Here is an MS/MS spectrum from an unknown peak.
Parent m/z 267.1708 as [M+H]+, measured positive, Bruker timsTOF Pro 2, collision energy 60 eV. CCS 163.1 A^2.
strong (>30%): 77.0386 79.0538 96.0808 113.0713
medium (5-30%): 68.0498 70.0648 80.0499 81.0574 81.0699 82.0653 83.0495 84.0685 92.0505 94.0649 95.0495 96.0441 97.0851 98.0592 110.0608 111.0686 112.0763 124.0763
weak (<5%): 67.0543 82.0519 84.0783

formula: C14H22N2O3
rdbe: 5
name: 7-(3,5-dimethyloxolane-2-carbonyl)-2,7-diazaspiro[4.4]nonan-3-one
smiles: CC1CC(C)C(C(=O)N2CCC3(CNC(=O)C3)C2)O1
